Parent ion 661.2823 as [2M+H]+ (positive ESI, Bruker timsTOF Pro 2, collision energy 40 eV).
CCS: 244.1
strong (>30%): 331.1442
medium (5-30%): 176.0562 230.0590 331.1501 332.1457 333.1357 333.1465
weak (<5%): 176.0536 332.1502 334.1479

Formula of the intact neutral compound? C13H22N4O4S. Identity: 1,2-dimethyl-N-[3-(3-methylmorpholin-4-yl)-3-oxopropyl]-1H-imidazole-4-sulfonamide. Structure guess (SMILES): Cc1nc(S(=O)(=O)NCCC(=O)N2CCOCC2C)cn1C.
